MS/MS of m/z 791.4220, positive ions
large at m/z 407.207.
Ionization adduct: [2M+Na]+
Chemical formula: C21H28N4O3
Instrument: Bruker timsTOF Pro 2
Which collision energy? 40 eV
Collision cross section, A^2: 280.6
